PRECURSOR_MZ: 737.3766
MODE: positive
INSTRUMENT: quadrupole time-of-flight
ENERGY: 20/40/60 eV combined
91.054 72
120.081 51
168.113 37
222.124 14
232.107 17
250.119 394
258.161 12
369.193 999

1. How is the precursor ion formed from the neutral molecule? [2M+H]+
2. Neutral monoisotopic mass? 368.1848
3. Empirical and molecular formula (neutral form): C20H24N4O3
4. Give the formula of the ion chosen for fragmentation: C40H49N8O6+
5. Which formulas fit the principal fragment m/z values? 369.193 C20H25N4O3+, 250.119 C12H16N3O3+, 168.113 C8H14N3O+, 120.081 C8H10N+, 91.054 C7H7+
6. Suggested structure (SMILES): c1(CN2CC(C(=O)Nc3cc(C4CCOCC4)[nH]n3)CC2=O)ccccc1
7. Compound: 1-benzyl-N-[5-(oxan-4-yl)-1H-pyrazol-3-yl]-5-oxopyrrolidine-3-carboxamide
